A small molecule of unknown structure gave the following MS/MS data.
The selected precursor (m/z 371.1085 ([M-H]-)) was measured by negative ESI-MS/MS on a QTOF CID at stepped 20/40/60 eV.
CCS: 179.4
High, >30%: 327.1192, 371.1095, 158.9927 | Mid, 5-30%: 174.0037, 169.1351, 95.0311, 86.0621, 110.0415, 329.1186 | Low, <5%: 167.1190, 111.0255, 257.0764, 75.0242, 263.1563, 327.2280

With [M-H]- as the ion type, we get M = 371.1085 + 1.0073 = 372.1158.
Formula: C16H21FN2O5S, +0.7 ppm, RDBE 7 (one of 128 candidates at 10 ppm).
Diagnostic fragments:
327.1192 C15H20FN2O3S-, loss of carbon dioxide (CO2)
174.0037 C6H5FNO2S-, loss of C10H15NO3
169.1351 C9H17N2O-, loss of C7H3FO4S
158.9927 C6H4FO2S-, loss of C10H16N2O3
95.0311 C6H4F-, loss of C10H16N2O5S
Suggested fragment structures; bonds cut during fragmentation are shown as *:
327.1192 *c1cc(F)cc(S(=O)(=O)N2CCCC(NC(=O)C(C)C)C2)c1
169.1351 *N1CCCC(NC(=O)C(C)C)C1
158.9927 *c1cc(F)cc(S(*)(=O)=O)c1
95.0311 *c1cc(*)cc(F)c1
Result: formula C16H21FN2O5S, SMILES CC(C)C(=O)NC1CCCN(S(=O)(=O)c2cc(F)cc(C(=O)O)c2)C1
